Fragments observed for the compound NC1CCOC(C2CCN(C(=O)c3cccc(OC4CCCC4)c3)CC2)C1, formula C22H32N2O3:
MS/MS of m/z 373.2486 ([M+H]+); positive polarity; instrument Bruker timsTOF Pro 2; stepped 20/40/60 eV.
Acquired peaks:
93.0345 : 5 <C6H5O+>
94.0362 : 33
107.0500 : 4 <C7H7O+>
121.0288 : 85 <C7H5O2+>
189.0903 : 5 <C12H13O2+>
190.0950 : 26
302.1764 : 21 <C18H24NO3+>
373.2493 : 100 <C22H33N2O3+>
CCS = 201.6
